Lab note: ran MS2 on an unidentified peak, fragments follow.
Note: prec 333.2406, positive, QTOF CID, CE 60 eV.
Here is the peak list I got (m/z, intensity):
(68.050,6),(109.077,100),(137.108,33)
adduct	[M+H]+
formula	C17H28N6O
smiles	CCn1nc(C)c(CN2CCCC(O)(Cc3nncn3C)C2)c1C
